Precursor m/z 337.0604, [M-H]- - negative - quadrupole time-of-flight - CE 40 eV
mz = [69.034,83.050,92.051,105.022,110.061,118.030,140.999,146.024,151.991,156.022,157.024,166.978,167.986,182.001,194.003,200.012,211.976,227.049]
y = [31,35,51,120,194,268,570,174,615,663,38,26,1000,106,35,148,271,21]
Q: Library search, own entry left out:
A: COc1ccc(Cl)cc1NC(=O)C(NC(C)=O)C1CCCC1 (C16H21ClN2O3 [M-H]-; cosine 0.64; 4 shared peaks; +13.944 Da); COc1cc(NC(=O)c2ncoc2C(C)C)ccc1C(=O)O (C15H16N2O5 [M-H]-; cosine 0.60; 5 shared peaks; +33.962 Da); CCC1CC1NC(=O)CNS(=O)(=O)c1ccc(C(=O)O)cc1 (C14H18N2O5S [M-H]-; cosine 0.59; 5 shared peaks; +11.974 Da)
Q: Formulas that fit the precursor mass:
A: C15H15ClN2O5 (+2.2 ppm), C15H16FN2O2PS (+6.7 ppm), C14H18ClF2O3P (+7.9 ppm); 109 CHNOPSFCl formulas within 10 ppm
Q: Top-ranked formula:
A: C15H15ClN2O5
Q: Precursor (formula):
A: C15H14ClN2O5-
Q: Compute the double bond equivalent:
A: 9
Q: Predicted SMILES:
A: COc1cc(NC(=O)Cc2c(C)noc2C)c(Cl)cc1C(=O)O
